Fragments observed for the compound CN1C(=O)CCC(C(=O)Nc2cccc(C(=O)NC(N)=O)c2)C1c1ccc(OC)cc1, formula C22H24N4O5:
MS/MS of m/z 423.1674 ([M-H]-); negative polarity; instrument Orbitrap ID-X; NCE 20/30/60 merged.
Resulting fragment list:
s [30-100%]:
135.0560 [C7H7N2O-]; 380.1610 [C21H22N3O4-]
m [5-30%]:
41.9981 [CNO-]; 84.0450 [C4H6NO-]; 145.0654 [C10H9O-]; 161.0353 [C8H5N2O2-]; 202.0868 [C12H12NO2-]; 204.1027 [C12H14NO2-]; 406.1407 [C22H20N3O5-]; 423.1675 [C22H23N4O5-]
w [0-5%]:
126.0559 [C6H8NO2-]; 146.0733; 188.0711 [C11H10NO2-]; 279.0770
